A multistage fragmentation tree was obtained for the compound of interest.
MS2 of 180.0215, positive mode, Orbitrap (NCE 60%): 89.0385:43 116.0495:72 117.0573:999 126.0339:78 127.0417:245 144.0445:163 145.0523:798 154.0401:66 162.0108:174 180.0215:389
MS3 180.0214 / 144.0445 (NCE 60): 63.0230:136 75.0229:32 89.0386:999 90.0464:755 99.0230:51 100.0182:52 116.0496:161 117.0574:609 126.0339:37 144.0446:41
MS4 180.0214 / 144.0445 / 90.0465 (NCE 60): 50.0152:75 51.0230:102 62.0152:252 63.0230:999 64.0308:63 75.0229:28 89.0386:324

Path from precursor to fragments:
C9H7ClNO+, minus ClH gives C9H6NO+
Precursor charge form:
[M+H]+
Suggest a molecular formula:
C9H6ClNO
Compound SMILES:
Oc1ccc(Cl)c2cccnc12
Name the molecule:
5-CHLORO-8-HYDROXYQUINOLINE
